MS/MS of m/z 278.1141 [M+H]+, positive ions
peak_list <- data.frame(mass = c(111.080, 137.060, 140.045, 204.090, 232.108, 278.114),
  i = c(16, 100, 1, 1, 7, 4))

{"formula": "C13H15N3O4", "fragments": "232.108 C12H14N3O2+; 137.060 C8H9O2+; 111.080 C7H11O+", "neutral_losses": "CH2O2 (formic acid (or H2O + CO)) to 232.108", "smiles": "O=C(O)Cn1cc(NC(=O)c2c(C)oc(C)c2C)cn1", "name": "2-[4-(2,4,5-trimethylfuran-3-amido)-1H-pyrazol-1-yl]acetic acid", "instrument": "Orbitrap ID-X", "collision_energy": "30% (normalized)"}
